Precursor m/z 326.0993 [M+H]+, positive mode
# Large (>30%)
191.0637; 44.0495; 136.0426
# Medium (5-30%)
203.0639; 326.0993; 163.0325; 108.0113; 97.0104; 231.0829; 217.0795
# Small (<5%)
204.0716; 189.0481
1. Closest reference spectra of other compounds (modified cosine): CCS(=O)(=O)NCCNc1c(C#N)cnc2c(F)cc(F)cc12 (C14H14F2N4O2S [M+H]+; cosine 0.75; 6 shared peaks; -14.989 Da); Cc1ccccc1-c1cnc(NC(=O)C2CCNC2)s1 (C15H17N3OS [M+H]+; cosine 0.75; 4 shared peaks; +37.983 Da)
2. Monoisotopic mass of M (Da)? 325.0919
3. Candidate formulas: C14H19N3O2S2 (+0.5 ppm), C14H11N7O3 (-1.0 ppm), C11H20NO8P (-1.9 ppm); 32 CHNOPSFCl formulas within 5 ppm
4. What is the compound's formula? C14H19N3O2S2
5. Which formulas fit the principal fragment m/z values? 203.0639 C11H11N2S+, 191.0637 C10H11N2S+, 163.0325 C8H7N2S+, 136.0426 C4H10NO2S+, 44.0495 C2H6N+
6. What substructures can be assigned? sulfonamide; thiophene; pyrazole
7. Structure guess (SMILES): CCS(=O)(=O)NCCn1nc(-c2ccsc2)cc1C1CC1
8. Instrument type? Orbitrap ID-X
9. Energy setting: NCE 45
